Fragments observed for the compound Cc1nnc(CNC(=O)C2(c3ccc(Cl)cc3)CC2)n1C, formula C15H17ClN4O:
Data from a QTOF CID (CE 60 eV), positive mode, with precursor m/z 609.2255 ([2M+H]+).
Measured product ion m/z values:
151.0311 100
305.1163 67
110.0717 21
115.0546 10
116.0621 6
127.0989 6
179.0260 6
98.0697 5
CCS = 227.5
